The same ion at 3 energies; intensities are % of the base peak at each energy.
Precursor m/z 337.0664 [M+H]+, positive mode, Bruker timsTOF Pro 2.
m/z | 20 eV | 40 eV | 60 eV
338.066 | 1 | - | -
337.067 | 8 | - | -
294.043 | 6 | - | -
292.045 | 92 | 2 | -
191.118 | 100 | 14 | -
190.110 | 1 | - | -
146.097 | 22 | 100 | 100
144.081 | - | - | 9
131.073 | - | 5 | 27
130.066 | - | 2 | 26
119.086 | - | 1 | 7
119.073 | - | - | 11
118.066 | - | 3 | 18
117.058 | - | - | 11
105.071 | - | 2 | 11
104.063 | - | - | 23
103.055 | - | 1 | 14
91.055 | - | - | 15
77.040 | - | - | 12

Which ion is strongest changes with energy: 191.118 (C11H15N2O+) at the low end, 146.097 (C10H12N+) at the high end.
For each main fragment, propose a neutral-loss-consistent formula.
292.045 C13H15BrN3+, 191.118 C11H15N2O+, 146.097 C10H12N+, 131.073 C9H9N+, 130.066 C9H8N+, 119.073 C8H9N+, 118.066 C8H8N+, 117.058 C8H7N+
Which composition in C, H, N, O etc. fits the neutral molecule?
C14H17BrN4O
Give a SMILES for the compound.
c1cc(NC(C)C(N)=O)ccc1CCn1cc(Br)cn1
